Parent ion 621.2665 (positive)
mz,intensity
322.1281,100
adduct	[2M+Na]+
formula	C15H17N5O2
precursor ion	C30H34N10NaO4+
fragments	322.1281 C15H17N5NaO2+
instrument	Bruker timsTOF Pro 2
collision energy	20 eV
ccs	248.5
